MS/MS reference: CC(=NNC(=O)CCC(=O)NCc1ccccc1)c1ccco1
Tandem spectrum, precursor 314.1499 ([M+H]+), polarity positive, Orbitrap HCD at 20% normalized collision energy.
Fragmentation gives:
HIGH: 125.0708 [C6H9N2O+], 190.0863 [C11H12NO2+], 207.0766 [C10H11N2O3+]
MID: 91.0541 [C7H7+], 108.0443 [C6H6NO+]
LOW: 81.0333, 314.1492 [C17H20N3O3+]
